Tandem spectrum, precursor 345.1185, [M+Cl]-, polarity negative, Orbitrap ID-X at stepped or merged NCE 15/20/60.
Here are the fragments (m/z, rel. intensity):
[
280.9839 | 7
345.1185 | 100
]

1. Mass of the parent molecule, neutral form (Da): 310.1493
2. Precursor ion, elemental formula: C16H20ClF2N2O2-
3. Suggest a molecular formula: C16H20F2N2O2
4. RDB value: 7
5. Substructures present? urea; benzene ring
6. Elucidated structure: O=C(NCc1ccc2c(c1)COC2)NC1CCC(F)(F)CC1
